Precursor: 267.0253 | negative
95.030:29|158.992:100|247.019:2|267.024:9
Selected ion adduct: [M-H]-. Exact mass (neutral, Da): 268.0318. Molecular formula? C11H9FN2O3S. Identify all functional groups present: sulfonamide, benzene ring, pyridine, aryl fluoride. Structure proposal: O=S(=O)(Nc1cccnc1O)c1ccccc1F. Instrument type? Bruker timsTOF Pro 2. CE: 20 eV. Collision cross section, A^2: 150.8.
